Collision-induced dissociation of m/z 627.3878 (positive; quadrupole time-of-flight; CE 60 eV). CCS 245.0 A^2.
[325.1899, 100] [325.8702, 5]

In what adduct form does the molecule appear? [2M+Na]+
What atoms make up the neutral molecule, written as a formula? C18H26N2O2
